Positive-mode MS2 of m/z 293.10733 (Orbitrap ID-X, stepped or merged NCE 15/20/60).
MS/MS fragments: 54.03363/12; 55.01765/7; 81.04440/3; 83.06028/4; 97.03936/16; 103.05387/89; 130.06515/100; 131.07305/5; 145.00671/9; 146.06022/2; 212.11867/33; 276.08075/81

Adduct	[M+H]+
Neutral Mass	292.0994
Precursor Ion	C13H17N4O2S+
Fragments	276.08075 C13H14N3O2S+; 130.06515 C9H8N+; 103.05387 C8H7+
Neutral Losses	H3N (ammonia) to 276.08075
Formula	C13H16N4O2S
Rdbe	8
Groups	primary amine, sulfonamide, benzene ring, pyrazole
Smiles	Cn1nccc1S(=O)(=O)NC1Cc2ccccc2C1N
